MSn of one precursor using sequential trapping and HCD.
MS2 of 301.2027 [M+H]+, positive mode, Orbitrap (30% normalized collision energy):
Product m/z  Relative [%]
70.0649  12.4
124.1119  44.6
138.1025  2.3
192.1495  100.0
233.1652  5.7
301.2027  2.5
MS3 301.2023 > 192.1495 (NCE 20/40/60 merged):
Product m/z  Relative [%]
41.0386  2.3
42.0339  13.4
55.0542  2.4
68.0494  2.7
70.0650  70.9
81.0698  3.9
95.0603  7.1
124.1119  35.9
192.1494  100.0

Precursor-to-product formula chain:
C17H25N4O+ -(C6H7NO)-> C11H18N3+
- Molecular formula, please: C17H24N4O
- Structural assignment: N1(CCn2cccn2)CCCC(COc2cccc(C)n2)C1
